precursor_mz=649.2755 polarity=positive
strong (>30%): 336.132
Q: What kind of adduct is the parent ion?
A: [2M+Na]+
Q: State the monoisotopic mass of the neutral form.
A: 313.1426
Q: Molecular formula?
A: C17H19N3O3
Q: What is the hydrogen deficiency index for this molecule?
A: 10
Q: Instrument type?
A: Bruker timsTOF Pro 2
Q: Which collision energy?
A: stepped 20/40/60 eV
Q: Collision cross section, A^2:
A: 258.1
